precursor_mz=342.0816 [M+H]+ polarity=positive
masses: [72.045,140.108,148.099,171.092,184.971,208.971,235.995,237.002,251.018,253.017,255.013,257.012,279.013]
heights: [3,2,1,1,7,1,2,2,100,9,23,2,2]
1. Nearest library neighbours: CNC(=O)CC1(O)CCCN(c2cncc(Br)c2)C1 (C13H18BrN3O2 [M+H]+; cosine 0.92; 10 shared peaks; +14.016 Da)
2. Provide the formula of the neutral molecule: C14H20BrN3O2
3. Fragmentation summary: 255.013 C10H12BrN2O+; 251.018 C11H12BrN2+; 184.971 C6H6BrN2+; 72.045 C3H6NO+
4. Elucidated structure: CN(C)C(=O)CC1(O)CCCN(c2cncc(Br)c2)C1
5. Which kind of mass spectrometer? Bruker timsTOF Pro 2
6. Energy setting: 40 eV
7. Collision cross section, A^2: 172.8
